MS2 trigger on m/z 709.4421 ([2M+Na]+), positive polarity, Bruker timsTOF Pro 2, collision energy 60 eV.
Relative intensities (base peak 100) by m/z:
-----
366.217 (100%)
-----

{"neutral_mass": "343.2260", "formula": "C20H29N3O2"}
